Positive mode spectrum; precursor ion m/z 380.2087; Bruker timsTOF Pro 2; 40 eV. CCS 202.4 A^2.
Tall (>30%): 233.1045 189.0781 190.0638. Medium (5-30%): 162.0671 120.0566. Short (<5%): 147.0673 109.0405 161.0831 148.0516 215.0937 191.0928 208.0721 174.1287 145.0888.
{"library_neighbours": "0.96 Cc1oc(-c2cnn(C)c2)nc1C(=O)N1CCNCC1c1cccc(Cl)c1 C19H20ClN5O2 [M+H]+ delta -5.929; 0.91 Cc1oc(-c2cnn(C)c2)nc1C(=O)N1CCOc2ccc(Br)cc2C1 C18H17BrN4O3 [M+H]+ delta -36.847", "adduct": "[M+H]+", "neutral_mass": "379.2008", "candidate_formulas": "C21H25N5O2 (+1.6 ppm), C16H26ClN9 (+3.8 ppm), C12H28F3N5O5 (-7.5 ppm); 43 CHNOPSFCl formulas within 10 ppm", "formula": "C21H25N5O2", "fragments": "233.1045 C11H13N4O2+; 189.0781 C9H9N4O+; 162.0671 C8H8N3O+", "groups": "amide; secondary amine; benzene ring; piperazine; pyrazole", "smiles": "O=C(c1nc(-c2cnn(C)c2)oc1C)N1CCNCC1c1ccc(CC)cc1"}
